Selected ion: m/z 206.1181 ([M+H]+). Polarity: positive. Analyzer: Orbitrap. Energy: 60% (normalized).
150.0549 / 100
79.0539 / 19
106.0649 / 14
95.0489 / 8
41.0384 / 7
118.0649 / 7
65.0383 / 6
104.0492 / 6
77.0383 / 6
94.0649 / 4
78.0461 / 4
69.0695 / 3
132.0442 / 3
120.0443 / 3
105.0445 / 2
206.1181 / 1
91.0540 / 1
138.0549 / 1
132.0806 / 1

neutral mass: 205.1103
formula: C12H15NO2
precursor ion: C12H16NO2+
diagnostic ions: 77.0383 = phenyl
smiles: C1CCCCN1c1ccc(C(=O)O)cc1
